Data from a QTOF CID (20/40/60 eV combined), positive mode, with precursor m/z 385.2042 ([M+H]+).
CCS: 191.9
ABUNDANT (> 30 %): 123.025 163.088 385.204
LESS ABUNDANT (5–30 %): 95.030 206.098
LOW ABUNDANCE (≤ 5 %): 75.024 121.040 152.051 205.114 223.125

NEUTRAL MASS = 384.1962
PRECURSOR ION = C21H26FN4O2+
FRAGMENTS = 206.098 C12H13FNO+, 123.025 C7H4FO+, 95.030 C6H4F+
FORMULA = C21H25FN4O2
RDBE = 11
GROUPS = amide; benzene ring; piperidine; pyrazole; aryl fluoride
SMILES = CC1CCc2n[nH]c(C(=O)NC3CCN(C(=O)c4ccccc4F)CC3)c2C1
